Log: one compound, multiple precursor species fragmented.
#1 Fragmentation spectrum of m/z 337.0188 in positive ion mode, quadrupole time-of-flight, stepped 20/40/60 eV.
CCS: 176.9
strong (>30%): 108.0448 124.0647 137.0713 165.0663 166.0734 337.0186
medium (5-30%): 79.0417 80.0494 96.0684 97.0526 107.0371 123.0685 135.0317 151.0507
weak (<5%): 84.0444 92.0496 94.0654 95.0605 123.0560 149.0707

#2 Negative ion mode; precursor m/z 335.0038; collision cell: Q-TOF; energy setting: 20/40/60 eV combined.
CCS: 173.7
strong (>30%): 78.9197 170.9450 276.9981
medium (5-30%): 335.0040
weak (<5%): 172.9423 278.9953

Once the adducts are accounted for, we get 336.0115 from 337.0188 as [M+H]+; 336.0111 from 335.0038 as [M-H]-.
Anyone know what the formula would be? C14H13BrN2O3. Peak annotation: from the [M-H]- precursor, 276.9981 C12H10BrN2O-; 170.9450 C6H4BrO-; 78.9197 Br-. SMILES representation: Cn1cc(NC(=O)COc2ccc(Br)cc2)ccc1=O.
